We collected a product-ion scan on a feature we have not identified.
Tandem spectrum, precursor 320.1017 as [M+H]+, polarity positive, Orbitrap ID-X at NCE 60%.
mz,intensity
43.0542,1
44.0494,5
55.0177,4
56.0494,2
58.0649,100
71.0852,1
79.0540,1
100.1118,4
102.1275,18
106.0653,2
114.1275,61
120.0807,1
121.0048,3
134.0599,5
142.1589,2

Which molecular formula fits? C9H23NO7P2
Compound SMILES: CCCCCN(C)CCC(O)(P(=O)(O)O)P(=O)(O)O
Give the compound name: Ibandronic Acid
